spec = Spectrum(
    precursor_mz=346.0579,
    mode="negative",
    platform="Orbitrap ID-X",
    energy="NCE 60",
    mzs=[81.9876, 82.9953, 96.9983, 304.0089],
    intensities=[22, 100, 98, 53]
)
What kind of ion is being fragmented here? [M-H]-. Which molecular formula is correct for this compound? C17H17NO3S2. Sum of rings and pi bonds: 10. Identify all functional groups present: aniline nitrogen; sulfonamide; benzene ring; furan; thiophene. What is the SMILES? s1cccc1S(=O)(=O)Nc1ccc2oc3c(c2c1)CC(C)CC3.
